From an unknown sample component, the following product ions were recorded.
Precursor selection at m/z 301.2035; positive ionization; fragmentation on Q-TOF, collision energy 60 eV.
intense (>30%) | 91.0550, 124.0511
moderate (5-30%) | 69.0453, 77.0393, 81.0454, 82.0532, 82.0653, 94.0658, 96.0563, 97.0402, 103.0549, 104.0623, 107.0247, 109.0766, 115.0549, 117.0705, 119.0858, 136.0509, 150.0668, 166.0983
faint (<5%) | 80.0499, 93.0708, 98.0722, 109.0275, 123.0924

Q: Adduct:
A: [M+H]+
Q: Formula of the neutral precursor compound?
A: C17H24N4O
Q: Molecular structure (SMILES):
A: N(CCc1ccccc1C)C(=O)Nc1cn(C)nc1C(C)C
